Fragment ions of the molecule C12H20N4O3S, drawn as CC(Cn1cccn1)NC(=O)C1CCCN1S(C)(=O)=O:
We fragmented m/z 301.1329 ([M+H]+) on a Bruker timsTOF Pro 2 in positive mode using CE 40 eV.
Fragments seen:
ions = [(70.065, 254), (86.060, 49), (148.044, 999), (150.040, 56), (153.104, 32)]
Collision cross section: 161.0
